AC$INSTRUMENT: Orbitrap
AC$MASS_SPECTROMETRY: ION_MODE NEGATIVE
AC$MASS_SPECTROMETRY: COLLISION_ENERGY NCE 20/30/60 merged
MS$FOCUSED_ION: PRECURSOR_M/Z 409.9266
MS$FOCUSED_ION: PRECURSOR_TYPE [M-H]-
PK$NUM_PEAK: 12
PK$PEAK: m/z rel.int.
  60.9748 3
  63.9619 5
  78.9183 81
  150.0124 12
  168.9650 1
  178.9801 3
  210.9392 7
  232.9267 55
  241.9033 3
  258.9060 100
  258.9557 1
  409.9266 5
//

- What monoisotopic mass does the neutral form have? 410.9347
- Any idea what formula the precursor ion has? C14H9BrN3O3S2-
- Top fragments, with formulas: 258.9060 C8H4BrO3S-, 232.9267 C7H6BrO2S-, 78.9183 Br-
- m/z 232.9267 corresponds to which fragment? C7H6BrO2S-
- Neutral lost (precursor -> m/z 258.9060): C6H5N3S
- What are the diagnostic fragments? 78.9183 = bromide
- Which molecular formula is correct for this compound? C14H10BrN3O3S2
- Double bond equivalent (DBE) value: 11
- Groups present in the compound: amide, benzene ring, aryl bromide
- Compound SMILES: O=C(CS(=O)(=O)c1ccc(Br)cc1)Nc1cccc2nsnc12
